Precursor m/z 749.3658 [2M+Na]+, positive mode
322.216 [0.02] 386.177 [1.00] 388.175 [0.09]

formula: C20H29NO3S
fragments: 386.177 C20H29NNaO3S+
instrument: Bruker timsTOF Pro 2
collision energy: 40 eV
ccs: 278.6
